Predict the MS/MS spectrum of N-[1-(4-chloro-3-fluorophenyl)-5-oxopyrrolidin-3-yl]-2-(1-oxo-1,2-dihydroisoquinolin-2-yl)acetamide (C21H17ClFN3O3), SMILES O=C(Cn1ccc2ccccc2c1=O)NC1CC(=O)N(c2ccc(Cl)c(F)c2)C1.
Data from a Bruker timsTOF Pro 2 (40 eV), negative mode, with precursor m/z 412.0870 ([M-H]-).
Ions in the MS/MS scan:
M/Z,Abund,ion
128.050,7.1,C9H6N-
128.991,4.5,C6H3ClF-
130.066,2.3,C9H8N-
144.002,17.9,C6H4ClFN-
144.046,59.7,C9H6NO-
154.029,4.2,C10H4NO-
158.061,89.0,C10H8NO-
168.002,10.6,C8H4ClFN-
174.036,21.8,C10H5FNO-
183.013,2.8,C8H5ClFN2-
183.057,6.0,C11H7N2O-
185.030,4.8,C8H7ClFN2-
201.068,5.6,
210.013,100.0,C10H6ClFNO-
211.009,14.3,C9H5ClFN2O-
370.077,2.7,C19H14ClFN3O2-
Ion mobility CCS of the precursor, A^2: 201.7
